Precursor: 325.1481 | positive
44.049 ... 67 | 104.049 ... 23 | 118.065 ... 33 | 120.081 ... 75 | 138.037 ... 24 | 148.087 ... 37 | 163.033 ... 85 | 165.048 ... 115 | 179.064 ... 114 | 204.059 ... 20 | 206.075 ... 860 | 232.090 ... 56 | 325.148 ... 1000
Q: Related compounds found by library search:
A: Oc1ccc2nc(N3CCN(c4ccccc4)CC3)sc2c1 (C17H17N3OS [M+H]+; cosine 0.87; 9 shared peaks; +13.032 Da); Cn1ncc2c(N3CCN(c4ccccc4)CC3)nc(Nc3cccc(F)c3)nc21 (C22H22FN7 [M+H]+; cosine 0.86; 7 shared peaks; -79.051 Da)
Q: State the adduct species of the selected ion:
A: [M+H]+
Q: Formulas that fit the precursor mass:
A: C18H20N4S (-0.1 ppm), C12H19F3N4O3 (-0.3 ppm), C10H16N10O3 (+0.4 ppm), C16H22FN2O2P (+1.6 ppm); 22 CHNOPSFCl formulas within 5 ppm
Q: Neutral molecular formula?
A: C18H20N4S
Q: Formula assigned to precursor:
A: C18H21N4S+
Q: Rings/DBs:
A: 11
Q: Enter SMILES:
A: Cc1sc2ncnc(N3CCN(c4ccccc4)CC3)c2c1C
Q: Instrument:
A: Orbitrap ID-X
Q: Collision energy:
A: stepped or merged NCE 20/45/60
